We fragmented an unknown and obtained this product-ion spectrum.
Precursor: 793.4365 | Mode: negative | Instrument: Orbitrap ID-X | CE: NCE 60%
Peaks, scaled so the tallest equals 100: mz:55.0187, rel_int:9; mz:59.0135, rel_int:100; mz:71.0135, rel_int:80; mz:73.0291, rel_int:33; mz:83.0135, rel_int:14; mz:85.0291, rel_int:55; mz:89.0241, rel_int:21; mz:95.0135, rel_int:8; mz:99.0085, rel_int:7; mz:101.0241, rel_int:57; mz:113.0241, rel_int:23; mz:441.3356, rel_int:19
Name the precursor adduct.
[M-H]-
What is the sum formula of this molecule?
C42H66O14
Based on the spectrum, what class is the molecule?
Prenol lipids / Terpene glycosides
Proposed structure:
CC1CCC2(C(=O)O)CCC3(C(=O)O)C(=CCC4C5(C)CCC(OC6OC(C)C(OC7OC(CO)C(O)C(O)C7O)C(O)C6O)C(C)(C)C5CCC43C)C2C1C
